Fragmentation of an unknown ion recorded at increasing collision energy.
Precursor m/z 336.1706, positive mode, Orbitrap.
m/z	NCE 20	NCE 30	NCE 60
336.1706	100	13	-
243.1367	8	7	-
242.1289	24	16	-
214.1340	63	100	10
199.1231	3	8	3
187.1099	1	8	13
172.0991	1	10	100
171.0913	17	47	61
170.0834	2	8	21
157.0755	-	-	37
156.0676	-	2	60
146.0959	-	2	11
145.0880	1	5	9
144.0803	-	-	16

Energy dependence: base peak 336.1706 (C20H22N3O2+) at low CE -> 172.0991 (C11H12N2+) at high CE.
Ion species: [M+H]+
What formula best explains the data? C20H21N3O2
Q: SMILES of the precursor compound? Cc1c(C=NNC(=O)C(C)Oc2ccccc2)c2ccccc2n1C
